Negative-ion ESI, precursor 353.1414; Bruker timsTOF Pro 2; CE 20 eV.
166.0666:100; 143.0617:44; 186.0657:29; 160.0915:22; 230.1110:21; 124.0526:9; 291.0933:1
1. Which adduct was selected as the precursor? [M-H]-
2. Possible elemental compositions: C19H19FN4O2 (-1.5 ppm), C16H25F3O3S (+2.9 ppm), C16H31ClO2S2 (+9.3 ppm); 68 CHNOPSFCl formulas within 10 ppm
3. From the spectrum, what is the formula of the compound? C19H19FN4O2
4. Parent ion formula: C19H18FN4O2-
5. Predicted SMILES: CC(NC(=O)N1CCOc2cccc(F)c2C1)c1nc2ccccc2[nH]1
